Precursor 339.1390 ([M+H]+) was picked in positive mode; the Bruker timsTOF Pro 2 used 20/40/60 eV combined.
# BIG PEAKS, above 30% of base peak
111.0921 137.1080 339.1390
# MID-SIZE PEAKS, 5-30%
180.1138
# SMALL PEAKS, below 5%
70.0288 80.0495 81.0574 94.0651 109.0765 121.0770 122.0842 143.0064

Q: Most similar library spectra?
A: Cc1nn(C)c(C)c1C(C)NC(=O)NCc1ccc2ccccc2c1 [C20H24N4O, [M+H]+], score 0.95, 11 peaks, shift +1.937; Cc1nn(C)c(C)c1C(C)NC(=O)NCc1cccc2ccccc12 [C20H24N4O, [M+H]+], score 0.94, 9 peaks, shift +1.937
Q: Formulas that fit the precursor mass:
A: C16H20ClFN4O (+2.2 ppm), C16H28ClFS2 (+3.6 ppm), C11H20F2N6O2S (-5.7 ppm), C13H20F2N2O6 (+8.2 ppm); 63 CHNOPSFCl formulas within 10 ppm
Q: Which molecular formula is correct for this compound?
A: C16H20ClFN4O
Q: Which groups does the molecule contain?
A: urea, benzene ring, pyrazole, aryl fluoride, aryl chloride
Q: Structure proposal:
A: Cc1nn(C)c(C)c1C(C)NC(=O)NCc1ccc(F)c(Cl)c1
